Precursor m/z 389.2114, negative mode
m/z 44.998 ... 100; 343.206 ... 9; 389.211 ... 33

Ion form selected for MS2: [M+HCOO]-. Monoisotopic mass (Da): 344.2134. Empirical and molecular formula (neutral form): C17H32N2O3S. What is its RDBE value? 3. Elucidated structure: CCCCC1CCC(CNC(=O)NCC2CCS(=O)(=O)C2)CC1. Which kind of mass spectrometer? Orbitrap ID-X. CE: NCE 15.
